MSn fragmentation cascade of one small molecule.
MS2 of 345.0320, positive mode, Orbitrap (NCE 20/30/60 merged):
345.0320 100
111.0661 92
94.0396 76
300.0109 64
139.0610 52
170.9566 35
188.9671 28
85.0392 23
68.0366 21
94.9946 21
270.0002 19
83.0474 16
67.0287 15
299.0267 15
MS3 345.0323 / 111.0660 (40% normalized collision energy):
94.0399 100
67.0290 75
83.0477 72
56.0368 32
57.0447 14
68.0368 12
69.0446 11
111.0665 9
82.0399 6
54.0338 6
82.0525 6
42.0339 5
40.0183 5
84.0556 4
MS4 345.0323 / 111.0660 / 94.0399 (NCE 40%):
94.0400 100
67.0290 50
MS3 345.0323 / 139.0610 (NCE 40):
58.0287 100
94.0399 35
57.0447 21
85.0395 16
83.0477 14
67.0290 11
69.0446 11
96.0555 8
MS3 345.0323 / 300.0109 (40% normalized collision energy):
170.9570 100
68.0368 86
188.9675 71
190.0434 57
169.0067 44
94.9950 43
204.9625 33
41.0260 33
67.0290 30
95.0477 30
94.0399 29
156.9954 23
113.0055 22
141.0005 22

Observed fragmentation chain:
C11H13N4O5S2+, minus C7H6O5S2 gives C4H7N4+, minus H3N gives C4H4N3+
C11H13N4O5S2+, minus C6H6O4S2 gives C5H7N4O+
C11H13N4O5S2+, minus CH3NO gives C10H10N3O4S2+
{"adduct": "[M+H]+", "formula": "C11H12N4O5S2", "smiles": "Cc1cc(S(=O)(=O)Nc2cnn(CC(N)=O)c2)sc1C(=O)O"}
